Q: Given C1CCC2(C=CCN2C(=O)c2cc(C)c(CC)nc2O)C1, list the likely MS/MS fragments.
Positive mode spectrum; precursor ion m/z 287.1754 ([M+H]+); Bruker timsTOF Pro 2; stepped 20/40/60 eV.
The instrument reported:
77.040,"36";
79.055,"108";
81.071,"54";
91.055,"40";
93.058,"41";
107.086,"35";
108.081,"35";
109.065,"31";
124.113,"21";
136.076,"23";
164.071,"999";
181.098,"157";
193.098,"43";
269.166,"22";
287.177,"86"
